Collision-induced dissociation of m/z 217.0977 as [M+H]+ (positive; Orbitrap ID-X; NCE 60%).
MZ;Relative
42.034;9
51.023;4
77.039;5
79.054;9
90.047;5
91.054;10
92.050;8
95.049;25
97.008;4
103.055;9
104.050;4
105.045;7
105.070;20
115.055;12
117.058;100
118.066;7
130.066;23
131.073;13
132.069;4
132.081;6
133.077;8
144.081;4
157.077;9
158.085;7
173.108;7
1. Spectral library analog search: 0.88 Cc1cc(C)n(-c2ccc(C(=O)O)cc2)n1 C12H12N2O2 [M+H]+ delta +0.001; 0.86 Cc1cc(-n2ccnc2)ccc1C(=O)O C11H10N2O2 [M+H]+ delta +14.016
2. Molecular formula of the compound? C12H12N2O2
3. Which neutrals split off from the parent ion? CO2 (carbon dioxide) to 173.108
4. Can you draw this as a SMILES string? Cc1nn(-c2ccccc2)c(C)c1C(=O)O
